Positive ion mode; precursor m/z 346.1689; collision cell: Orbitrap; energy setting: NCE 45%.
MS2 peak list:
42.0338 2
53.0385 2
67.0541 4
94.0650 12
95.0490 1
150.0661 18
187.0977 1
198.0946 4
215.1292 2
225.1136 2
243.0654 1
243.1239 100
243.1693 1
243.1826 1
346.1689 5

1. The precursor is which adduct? [M+H]+
2. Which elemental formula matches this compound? C17H23N5OS
3. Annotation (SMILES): Cn1c(N2CCCC(C(=O)N3CCSCC3)C2)nc2cccnc21
